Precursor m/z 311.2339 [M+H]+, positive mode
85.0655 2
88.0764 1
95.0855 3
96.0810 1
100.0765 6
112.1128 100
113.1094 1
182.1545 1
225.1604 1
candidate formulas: C10H30N8OS (+1.0 ppm), C17H30N2O3 (+3.2 ppm), C15H27FN6 (-4.8 ppm), C10H27FN8O2 (+8.1 ppm), C17H33ClF2 (+8.8 ppm); 12 CHNOPSFCl formulas within 10 ppm
formula: C17H30N2O3
smiles: O=C(C1CCCOC1)N1CCC(CCN2CCOCC2)CC1
name: 4-{2-[1-(oxane-3-carbonyl)piperidin-4-yl]ethyl}morpholine
instrument: Bruker timsTOF Pro 2
collision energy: 60 eV
ccs: 167.3
